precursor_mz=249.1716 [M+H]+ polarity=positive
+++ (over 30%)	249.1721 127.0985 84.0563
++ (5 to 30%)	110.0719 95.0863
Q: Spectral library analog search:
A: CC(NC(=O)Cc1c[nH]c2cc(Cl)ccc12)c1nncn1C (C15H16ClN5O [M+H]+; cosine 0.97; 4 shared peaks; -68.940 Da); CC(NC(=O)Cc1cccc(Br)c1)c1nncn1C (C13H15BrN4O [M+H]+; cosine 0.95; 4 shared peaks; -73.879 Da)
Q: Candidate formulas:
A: C10H21FN4O2 (-2.1 ppm), C13H20N4O (+2.5 ppm), C11H25N2O2P (-4.2 ppm), C12H25ClN2O (-4.9 ppm), C12H24O5 (+7.9 ppm); 6 CHNOPSFCl formulas within 10 ppm
Q: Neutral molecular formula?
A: C13H20N4O
Q: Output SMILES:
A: CC(NC(=O)C1CC=CCC1C)c1nncn1C
Q: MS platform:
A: Bruker timsTOF Pro 2
Q: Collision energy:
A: 20 eV
Q: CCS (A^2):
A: 160.2
